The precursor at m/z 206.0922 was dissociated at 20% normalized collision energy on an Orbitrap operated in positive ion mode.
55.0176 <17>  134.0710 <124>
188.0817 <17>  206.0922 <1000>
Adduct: [M+H]+
Neutral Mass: 205.0851
Candidate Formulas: C10H11N3O2 (-1.0 ppm), C5H12ClN7 (+3.2 ppm)
Formula: C10H11N3O2
Fragments: 134.0710 C7H8N3+
Smiles: Cc1cnc2nn(CCC(=O)O)cc2c1
